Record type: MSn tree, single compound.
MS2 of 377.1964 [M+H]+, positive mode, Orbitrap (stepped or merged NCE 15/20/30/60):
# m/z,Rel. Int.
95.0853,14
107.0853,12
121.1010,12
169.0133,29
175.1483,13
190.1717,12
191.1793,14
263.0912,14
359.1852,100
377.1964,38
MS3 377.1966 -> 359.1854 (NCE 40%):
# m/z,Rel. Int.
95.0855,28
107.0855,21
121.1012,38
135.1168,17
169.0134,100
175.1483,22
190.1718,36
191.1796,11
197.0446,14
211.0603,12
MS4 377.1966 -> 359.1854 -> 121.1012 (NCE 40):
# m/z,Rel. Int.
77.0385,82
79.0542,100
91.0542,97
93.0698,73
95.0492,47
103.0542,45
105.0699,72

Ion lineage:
C21H29O6+ -(H2O)-> C21H27O5+ -(C12H14O5)-> C9H13+
Give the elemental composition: C21H28O6
What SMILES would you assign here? CC12CCC3C(C)(C)C(O)CCC3(C)C1Cc1c(oc(C(=O)O)cc1=O)O2
